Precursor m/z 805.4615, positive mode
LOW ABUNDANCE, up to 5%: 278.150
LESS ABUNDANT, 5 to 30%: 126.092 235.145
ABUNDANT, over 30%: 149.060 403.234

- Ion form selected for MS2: [2M+H]+
- What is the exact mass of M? 402.2267
- Empirical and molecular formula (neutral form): C21H30N4O4
- Which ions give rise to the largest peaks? 403.234 C21H31N4O4+, 278.150 C14H20N3O3+, 235.145 C13H19N2O2+, 149.060 C9H9O2+, 126.092 C7H12NO+
- Give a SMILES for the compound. C1CN(C(=O)NC2CC(=O)N(CCC)C2)CCN1C(=O)c1ccc(C)c(OC)c1
- Which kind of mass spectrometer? Bruker timsTOF Pro 2
- CE: stepped 20/40/60 eV
- Collision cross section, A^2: 273.6
